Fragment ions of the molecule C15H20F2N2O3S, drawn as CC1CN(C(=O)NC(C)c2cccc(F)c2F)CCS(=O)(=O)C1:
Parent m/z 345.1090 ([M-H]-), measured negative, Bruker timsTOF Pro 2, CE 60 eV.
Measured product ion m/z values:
#1 63.9633:100%
#2 90.9858:13%
#3 113.0192:7%
#4 64.9715:6%
#5 98.0969:3%
Collision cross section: 175.5
